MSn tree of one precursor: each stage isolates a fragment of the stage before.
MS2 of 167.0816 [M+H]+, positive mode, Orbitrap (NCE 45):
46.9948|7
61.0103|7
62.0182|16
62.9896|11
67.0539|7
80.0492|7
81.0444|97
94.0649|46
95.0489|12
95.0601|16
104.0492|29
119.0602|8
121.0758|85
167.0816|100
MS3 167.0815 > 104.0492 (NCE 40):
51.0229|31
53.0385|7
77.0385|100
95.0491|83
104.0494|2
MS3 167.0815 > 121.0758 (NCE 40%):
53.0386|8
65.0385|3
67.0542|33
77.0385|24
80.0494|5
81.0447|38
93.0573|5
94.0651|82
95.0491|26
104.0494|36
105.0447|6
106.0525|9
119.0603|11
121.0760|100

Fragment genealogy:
C8H11N2O2+ -(CH5NO2)-> C7H6N+
C8H11N2O2+ -(CH2O2)-> C7H9N2+
{"formula": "C8H10N2O2", "smiles": "O=C(O)C1CCn2cncc2C1"}
